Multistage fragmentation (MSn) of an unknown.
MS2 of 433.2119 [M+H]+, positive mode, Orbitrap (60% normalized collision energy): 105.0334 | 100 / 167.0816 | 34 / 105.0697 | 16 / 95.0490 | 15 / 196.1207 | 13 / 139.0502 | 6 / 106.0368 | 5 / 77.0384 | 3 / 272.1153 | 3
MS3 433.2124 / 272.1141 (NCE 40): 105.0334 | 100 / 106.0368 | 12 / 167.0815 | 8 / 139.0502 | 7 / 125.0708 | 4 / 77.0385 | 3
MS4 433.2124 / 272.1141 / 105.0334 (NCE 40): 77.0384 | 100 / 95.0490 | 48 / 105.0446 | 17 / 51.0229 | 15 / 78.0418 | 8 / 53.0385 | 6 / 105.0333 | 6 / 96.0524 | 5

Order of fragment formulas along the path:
C26H29N2O4+, minus C11H13O gives C15H16N2O3+, minus C8H11N2O2 gives C7H5O+
Formula	C26H28N2O4
Smiles	CCOc1cc(NC(=O)c2ccccc2)c(OCC)cc1NC(=O)CCc1ccccc1
